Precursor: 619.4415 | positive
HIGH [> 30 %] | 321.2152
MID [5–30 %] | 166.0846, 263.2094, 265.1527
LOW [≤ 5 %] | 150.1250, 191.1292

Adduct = [2M+Na]+
Neutral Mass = 298.2256
Formula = C16H30N2O3
Name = 2-[(butan-2-yl)({[(2,3-dimethylcyclohexyl)carbamoyl]methyl})amino]acetic acid
Smiles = CCC(C)N(CC(=O)O)CC(=O)NC1CCCC(C)C1C
Instrument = Bruker timsTOF Pro 2
Collision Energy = 60 eV
Ccs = 253.5
